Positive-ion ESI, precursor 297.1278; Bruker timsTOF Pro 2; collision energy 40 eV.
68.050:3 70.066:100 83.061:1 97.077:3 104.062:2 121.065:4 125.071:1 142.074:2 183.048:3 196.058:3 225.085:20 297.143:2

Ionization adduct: [M+H]+
Formula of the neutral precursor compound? C14H20N2O3S
Key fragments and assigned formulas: 183.048 C9H11O2S+; 70.066 C4H8N+
Motif-indicating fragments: 70.066 = pyrrolinium (proline/pyrrolidine immonium)
Which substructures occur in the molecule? amide, sulfone, secondary amine, benzene ring, pyrrolidine
Predicted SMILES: CS(=O)(=O)c1ccc(CCNC(=O)C2CCCN2)cc1
